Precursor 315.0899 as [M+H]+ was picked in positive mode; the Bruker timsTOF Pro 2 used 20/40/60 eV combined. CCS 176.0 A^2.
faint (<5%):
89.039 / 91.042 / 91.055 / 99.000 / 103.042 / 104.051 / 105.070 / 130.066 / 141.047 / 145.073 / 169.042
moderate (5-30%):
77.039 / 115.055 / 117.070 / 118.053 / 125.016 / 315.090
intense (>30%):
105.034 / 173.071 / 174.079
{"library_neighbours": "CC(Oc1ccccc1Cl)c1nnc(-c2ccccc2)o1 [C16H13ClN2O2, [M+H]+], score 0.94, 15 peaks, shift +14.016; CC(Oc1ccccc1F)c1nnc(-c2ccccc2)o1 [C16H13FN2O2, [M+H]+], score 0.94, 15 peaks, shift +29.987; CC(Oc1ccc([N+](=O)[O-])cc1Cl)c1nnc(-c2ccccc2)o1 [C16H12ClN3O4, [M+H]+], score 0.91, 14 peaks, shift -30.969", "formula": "C17H15ClN2O2", "rdbe": "11", "smiles": "Cc1cc(OC(C)c2nnc(-c3ccccc3)o2)ccc1Cl", "name": "2-[1-(4-chloro-3-methylphenoxy)ethyl]-5-phenyl-1,3,4-oxadiazole"}
